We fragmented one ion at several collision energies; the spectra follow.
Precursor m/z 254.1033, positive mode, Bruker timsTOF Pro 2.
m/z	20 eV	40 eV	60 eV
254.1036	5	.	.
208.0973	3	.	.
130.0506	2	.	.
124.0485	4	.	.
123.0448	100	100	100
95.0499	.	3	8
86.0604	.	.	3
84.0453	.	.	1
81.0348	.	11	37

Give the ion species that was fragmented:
[M+H]+
Which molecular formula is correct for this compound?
C12H15NO5
Q: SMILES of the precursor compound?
Cc1cc(C(=O)N2CCOC(C(=O)O)C2)c(C)o1
